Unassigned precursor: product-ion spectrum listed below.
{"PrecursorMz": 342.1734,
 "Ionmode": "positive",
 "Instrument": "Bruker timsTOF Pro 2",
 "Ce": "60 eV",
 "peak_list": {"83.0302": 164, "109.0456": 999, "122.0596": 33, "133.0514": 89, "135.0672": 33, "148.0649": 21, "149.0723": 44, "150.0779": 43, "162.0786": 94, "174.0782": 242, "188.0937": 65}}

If [M+H]+ is correct, the neutral compound is 342.1734 - 1.0073 = 341.1661 Da.
Accurate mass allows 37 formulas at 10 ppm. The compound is C18H20FN5O (+2.7 ppm, 11 rings plus double bonds).
Main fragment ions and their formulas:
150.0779 C6H8N5+, loss of C12H13FO
133.0514 C6H5N4+, loss of C12H16FNO
109.0456 C7H6F+, loss of C11H15N5O; fluorobenzyl
Identity: N-[(3-fluorophenyl)methyl]-9-methyl-N-[(oxolan-2-yl)methyl]-9H-purin-6-amine, C18H20FN5O, structure Cn1cnc2c(N(Cc3cccc(F)c3)CC3CCCO3)ncnc21.
